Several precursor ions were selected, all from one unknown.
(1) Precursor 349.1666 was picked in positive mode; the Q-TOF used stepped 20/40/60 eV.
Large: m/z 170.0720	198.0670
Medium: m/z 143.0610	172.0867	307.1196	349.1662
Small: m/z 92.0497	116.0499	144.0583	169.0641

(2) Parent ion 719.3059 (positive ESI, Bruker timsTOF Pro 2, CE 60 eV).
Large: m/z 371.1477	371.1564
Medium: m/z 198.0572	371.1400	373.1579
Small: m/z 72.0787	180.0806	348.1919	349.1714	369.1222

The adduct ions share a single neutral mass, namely 348.1593 from 349.1666 as [M+H]+; 348.1583 from 719.3059 as [2M+Na]+.
- Elemental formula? C20H20N4O2
- Formula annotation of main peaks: from the [2M+Na]+ precursor, 371.1477 C20H20N4NaO2+
- Elucidated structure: CC(C)Oc1cccc(NC(=O)c2cccc(Nc3ncccn3)c2)c1
- Name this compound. N-[3-(propan-2-yloxy)phenyl]-3-[(pyrimidin-2-yl)amino]benzamide
